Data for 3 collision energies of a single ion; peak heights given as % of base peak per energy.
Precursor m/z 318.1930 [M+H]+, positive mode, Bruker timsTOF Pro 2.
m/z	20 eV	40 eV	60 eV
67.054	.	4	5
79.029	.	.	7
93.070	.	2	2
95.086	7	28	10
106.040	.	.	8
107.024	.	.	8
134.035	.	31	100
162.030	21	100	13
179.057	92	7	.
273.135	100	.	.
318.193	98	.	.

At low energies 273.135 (C14H17N4O2+) dominates the spectrum; 134.035 (C6H4N3O+) does so at high energies.
Question: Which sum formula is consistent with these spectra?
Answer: C16H23N5O2
Question: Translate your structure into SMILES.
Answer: O=C(NCC1(N(C)C)CCCCC1)c1ccc2[nH]c(=O)[nH]c2n1
